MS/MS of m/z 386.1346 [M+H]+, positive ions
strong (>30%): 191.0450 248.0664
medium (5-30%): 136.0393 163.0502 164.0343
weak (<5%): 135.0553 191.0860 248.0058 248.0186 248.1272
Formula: C19H19N3O6
Smiles: COc1cccc(C2C3=C(COC3=O)Nc3c2c(=O)n(C)c(=O)n3C)c1OC
Instrument: Orbitrap ID-X
Collision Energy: NCE 15/20/60 merged
